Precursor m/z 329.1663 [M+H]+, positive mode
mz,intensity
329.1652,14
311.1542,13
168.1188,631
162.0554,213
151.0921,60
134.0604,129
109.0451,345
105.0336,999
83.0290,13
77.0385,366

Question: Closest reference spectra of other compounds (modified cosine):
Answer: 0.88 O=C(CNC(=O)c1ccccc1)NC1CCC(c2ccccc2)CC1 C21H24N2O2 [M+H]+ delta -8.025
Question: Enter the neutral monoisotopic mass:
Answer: 328.1587
Question: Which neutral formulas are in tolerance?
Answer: C19H21FN2O2 (+1.0 ppm), C9H19F3N8O2 (+2.2 ppm), C14H22ClFN6 (+3.6 ppm), C11H26ClFN6S (-6.7 ppm), C16H25FN2O2S (-9.3 ppm); 40 CHNOPSFCl formulas within 10 ppm
Question: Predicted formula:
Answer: C19H21FN2O2
Question: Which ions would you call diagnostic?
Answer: 109.0451 = fluorobenzyl, 105.0336 = benzoyl, 77.0385 = phenyl
Question: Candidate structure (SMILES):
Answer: CC(CCc1cccc(F)c1)NC(=O)CNC(=O)c1ccccc1
Question: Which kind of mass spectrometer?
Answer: Bruker timsTOF Pro 2
Question: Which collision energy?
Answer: 20/40/60 eV combined
Question: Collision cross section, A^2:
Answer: 173.4
